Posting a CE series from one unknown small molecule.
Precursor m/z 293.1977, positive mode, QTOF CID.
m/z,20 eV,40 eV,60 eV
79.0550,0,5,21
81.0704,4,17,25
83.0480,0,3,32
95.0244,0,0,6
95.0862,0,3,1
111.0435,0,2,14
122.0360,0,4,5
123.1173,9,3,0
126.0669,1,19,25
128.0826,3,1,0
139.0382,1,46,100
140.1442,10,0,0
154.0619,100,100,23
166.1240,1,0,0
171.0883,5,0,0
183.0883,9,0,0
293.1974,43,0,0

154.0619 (C6H8N3O2+) rules the low-energy spectrum, and 139.0382 (C5H5N3O2+) rules the high-energy one.
ADDUCT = [M+H]+
FORMULA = C15H24N4O2
SMILES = COc1nn(C)cc1NC(=O)N1CC2(CCC2)C1C(C)C
